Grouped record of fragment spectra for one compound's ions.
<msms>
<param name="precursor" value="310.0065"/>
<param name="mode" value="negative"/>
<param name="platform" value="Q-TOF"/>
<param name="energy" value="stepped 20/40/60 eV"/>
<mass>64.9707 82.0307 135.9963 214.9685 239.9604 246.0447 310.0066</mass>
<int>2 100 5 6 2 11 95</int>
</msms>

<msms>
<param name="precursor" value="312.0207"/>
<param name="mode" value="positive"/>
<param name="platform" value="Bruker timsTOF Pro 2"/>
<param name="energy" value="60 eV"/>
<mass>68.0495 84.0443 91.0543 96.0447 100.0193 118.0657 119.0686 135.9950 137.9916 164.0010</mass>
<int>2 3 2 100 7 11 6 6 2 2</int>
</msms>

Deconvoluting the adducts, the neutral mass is 311.0138 from 310.0065 as [M-H]-, 311.0134 from 312.0207 as [M+H]+.
1. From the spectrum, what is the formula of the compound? C12H10ClN3O3S
2. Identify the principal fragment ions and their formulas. from the [M-H]- precursor, 214.9685 C7H4ClN2O2S-; 135.9963 C7H3ClN-; 82.0307 C4H4NO-
3. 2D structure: Cc1cnc(CNS(=O)(=O)c2cccc(Cl)c2C#N)o1
4. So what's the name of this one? 3-chloro-2-cyano-N-[(5-methyl-1,3-oxazol-2-yl)methyl]benzene-1-sulfonamide
